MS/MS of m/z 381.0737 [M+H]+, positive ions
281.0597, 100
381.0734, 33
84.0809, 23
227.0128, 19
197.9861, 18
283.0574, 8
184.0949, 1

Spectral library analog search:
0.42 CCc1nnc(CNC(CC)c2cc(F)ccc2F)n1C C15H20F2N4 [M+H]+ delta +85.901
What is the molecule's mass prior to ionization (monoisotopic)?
380.0654
Deduce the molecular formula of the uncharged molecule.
C14H15F3N2O5S
Annotate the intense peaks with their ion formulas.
197.9861 C7H4NO4S+, 84.0809 C5H10N+
Any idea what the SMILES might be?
O=c1[nH]c2ccc(S(=O)(=O)N3CCCC(OCC(F)(F)F)C3)cc2o1
What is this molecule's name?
6-{[3-(2,2,2-trifluoroethoxy)piperidin-1-yl]sulfonyl}-2,3-dihydro-1,3-benzoxazol-2-one
MS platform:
Bruker timsTOF Pro 2
Collision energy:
20 eV
Collision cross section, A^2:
175.3
